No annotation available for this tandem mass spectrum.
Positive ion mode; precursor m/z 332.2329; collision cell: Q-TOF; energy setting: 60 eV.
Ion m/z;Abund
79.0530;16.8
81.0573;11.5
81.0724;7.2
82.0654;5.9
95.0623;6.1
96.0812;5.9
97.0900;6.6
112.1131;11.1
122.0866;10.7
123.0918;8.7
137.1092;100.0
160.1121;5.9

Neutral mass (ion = [M+H]+): 332.2329 - 1.0073 = 331.2256 Da.
The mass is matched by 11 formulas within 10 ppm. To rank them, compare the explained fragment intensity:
C12H26FN9O +3.6 ppm, 85%
C16H30FN3O3 -4.5 ppm, 85%
C19H29N3O2 -1.1 ppm, 82%
C15H25N9 +7.0 ppm, 82%
C17H34NO3P -6.1 ppm, 80%
Fragment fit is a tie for C19H29N3O2 and C12H26FN9O. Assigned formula C19H29N3O2 (-1.1 ppm, RDBE 7).
Breaking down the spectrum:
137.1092 C8H13N2+, loss of C11H17NO2
123.0918 C7H11N2+, loss of C12H19NO2
122.0866 C7H10N2+, loss of C12H20NO2
112.1131 C7H14N+, loss of C12H16N2O2
81.0724 C6H9+, loss of C13H21N3O2
81.0573 C5H7N+, loss of C14H23N2O2
79.0530 C6H7+, loss of C13H23N3O2
Assign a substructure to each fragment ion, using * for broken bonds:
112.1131 *CN1CCCCC1C
81.0724 *CCCCC(*)C
81.0573 *C1CCCCN1*
79.0530 *c1cccc(*)c1
It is N,N-diethyl-3-[2-(2-methylpiperidin-1-yl)acetamido]benzamide, C19H29N3O2; SMILES string CCN(CC)C(=O)c1cccc(NC(=O)CN2CCCCC2C)c1.
